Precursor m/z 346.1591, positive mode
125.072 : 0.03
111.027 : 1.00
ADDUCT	[M+H]+
FORMULA	C18H23N3O2S
SMILES	CC(=O)NCc1cc(OC2CCN(Cc3sccc3C)C2)ccn1
INSTRUMENT	Bruker timsTOF Pro 2
COLLISION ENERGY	40 eV
CCS	174.9
